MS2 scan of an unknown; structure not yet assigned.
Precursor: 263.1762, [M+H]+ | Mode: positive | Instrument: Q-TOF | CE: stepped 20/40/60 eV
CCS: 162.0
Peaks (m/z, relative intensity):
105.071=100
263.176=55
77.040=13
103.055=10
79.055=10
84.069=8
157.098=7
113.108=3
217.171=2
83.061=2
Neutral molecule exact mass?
262.1681
Elemental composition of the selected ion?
C15H23N2O2+
Anyone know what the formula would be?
C15H22N2O2
List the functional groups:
carboxylic acid; tertiary amine; benzene ring; piperazine
Structure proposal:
Cc1ccccc1CN1CCN(C(C)C(=O)O)CC1
